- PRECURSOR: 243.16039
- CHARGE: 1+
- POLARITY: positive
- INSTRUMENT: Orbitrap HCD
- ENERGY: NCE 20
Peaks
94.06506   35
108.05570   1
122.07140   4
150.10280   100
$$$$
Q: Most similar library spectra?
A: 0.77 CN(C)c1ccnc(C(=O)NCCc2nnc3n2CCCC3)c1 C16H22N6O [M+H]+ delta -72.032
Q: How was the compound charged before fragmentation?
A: [M]+
Q: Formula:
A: C14H19N4+
Q: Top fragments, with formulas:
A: 150.10280 C8H12N3+, 122.07140 C6H8N3+, 94.06506 C6H8N+
Q: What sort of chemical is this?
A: Diazines / Pyrimidines and pyrimidine derivatives
Q: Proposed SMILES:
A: CCCc1ncc(C[n+]2ccccc2C)c(N)n1
Q: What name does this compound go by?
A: amprolium
